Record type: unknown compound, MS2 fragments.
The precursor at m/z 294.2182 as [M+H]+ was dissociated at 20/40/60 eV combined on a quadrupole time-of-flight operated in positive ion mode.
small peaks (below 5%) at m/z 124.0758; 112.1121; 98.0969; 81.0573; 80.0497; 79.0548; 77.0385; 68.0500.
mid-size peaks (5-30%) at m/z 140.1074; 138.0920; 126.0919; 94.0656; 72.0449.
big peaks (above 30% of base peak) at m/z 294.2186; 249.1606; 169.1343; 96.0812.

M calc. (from [M+H]+): 294.2182 - 1.0073 = 293.2109 Da
Candidates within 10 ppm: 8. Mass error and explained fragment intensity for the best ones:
C9H27N9S -0.3 ppm, 36%
C16H27N3O2 +2.0 ppm, 100%
C9H24FN9O +7.3 ppm, 80%
Consensus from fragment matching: C16H27N3O2 (+2.0 ppm error, RDBE 5).
Interpretation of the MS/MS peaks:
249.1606 C14H21N2O2+, loss of dimethylamine or ethylamine (C2H7N)
169.1343 C9H17N2O+, loss of C7H11NO
140.1074 C8H14NO+, loss of C8H14N2O
138.0920 C8H12NO+, loss of C8H16N2O
126.0919 C7H12NO+, loss of C9H16N2O
96.0812 C6H10N+, loss of C10H18N2O2
72.0449 C3H6NO+, loss of C13H22N2O
Portions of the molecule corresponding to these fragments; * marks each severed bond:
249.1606 *C(=O)C1CCN(Cc2ncc(C(C)(C)C)o2)CC1
169.1343 *CN1CCC(C(=O)N(C)C)CC1
140.1074 *Cc1ncc(C(C)(C)C)o1
138.0920 *Cc1ncc(C(C)(C)C)o1
What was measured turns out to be CN(C)C(=O)C1CCN(Cc2ncc(C(C)(C)C)o2)CC1, i.e. C16H27N3O2.
